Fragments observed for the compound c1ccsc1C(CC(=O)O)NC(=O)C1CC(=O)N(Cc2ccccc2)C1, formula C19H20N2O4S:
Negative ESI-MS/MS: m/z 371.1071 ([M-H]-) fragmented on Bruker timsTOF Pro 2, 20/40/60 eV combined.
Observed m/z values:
strong (>30%): 98.025 [C4H4NO2-] 217.099 [C12H13N2O2-] 371.107 [C19H19N2O4S-]
medium (5-30%): 327.119 [C18H19N2O2S-]
weak (<5%): 153.002 [C7H5O2S-] 170.028 [C7H8NO2S-] 200.072 [C12H10NO2-]
Ion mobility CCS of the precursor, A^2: 191.0
